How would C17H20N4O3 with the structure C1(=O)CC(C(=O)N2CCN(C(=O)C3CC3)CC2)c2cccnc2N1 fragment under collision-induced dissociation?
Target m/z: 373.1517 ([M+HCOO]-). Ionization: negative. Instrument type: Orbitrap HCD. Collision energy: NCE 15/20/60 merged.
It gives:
44.9977 585
84.0449 174 C4H6NO-
129.0453 40 C8H5N2-
145.0402 93 C8H5N2O-
147.0558 78 C8H7N2O-
153.1028 46 C8H13N2O-
173.0714 93 C10H9N2O-
327.1461 999 C17H19N4O3-
